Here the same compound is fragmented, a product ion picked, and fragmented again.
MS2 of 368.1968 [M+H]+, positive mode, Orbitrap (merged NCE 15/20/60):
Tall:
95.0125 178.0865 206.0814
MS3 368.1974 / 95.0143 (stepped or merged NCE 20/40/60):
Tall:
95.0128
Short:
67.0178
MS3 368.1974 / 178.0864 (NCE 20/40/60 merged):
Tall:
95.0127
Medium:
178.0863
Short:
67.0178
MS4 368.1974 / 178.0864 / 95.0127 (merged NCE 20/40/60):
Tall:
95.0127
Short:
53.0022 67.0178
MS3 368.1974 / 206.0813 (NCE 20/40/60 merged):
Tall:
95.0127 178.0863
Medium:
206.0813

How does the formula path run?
C21H26N3O3+, minus C11H14N2O gives C10H12NO2+, minus C5H9N gives C5H3O2+
C21H26N3O3+, minus C10H14N2 gives C11H12NO3+
Question: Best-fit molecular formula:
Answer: C21H25N3O3
Question: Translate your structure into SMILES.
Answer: CN1CCN(C(=O)C2CCCCN2C(=O)c2ccco2)Cc2ccccc21
